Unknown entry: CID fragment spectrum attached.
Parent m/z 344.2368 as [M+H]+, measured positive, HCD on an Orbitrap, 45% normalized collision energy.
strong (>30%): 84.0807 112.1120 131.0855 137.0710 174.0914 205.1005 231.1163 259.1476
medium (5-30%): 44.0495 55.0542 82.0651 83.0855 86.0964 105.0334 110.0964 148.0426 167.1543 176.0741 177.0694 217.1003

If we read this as [M+H]+, the neutral should be 344.2368 - 1.0073 = 343.2295 Da.
Elemental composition C17H33N3O2S (+0.5 ppm, RDBE 3), picked from 7 formulas within 5 ppm.
Product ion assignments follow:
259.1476 C12H23N2O2S+, loss of piperidine (C5H11N)
231.1163 C10H19N2O2S+, loss of C7H15N
205.1005 C8H17N2O2S+, loss of C9H17N
177.0694 C6H13N2O2S+, loss of C11H21N
176.0741 C7H14NO2S+, loss of C10H20N2
167.1543 C10H19N2+, loss of C7H15NO2S
148.0426 C5H10NO2S+, loss of C12H24N2
112.1120 C7H14N+, loss of C10H20N2O2S
84.0807 C5H10N+, loss of C12H24N2O2S; tetrahydropyridinium (piperidine type)
Bond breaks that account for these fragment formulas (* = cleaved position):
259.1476 *C1CCN(S(=O)(=O)N2CC(C)CC(C)C2)CC1
231.1163 *S(=O)(=O)N1CCC(N2CCCCC2)CC1
176.0741 *S(=O)(=O)N1CC(C)CC(C)C1
167.1543 *N1CCC(N2CCCCC2)CC1
The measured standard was 1'-[(3,5-dimethylpiperidin-1-yl)sulfonyl]-1,4'-bipiperidine (C17H33N3O2S), SMILES CC1CC(C)CN(S(=O)(=O)N2CCC(N3CCCCC3)CC2)C1.
